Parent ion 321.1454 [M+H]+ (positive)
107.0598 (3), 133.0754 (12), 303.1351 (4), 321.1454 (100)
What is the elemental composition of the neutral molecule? C17H16N6O
Can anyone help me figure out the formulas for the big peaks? 303.1351 C17H15N6+, 133.0754 C8H9N2+
Note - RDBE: 13
Report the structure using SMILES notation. O=C(NC1CN(c2ccccn2)C1)c1cnn(-c2ccccc2)n1
Name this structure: 2-phenyl-N-[1-(pyridin-2-yl)azetidin-3-yl]-2H-1,2,3-triazole-4-carboxamide
Instrument: Orbitrap ID-X
CE: 20% (normalized)
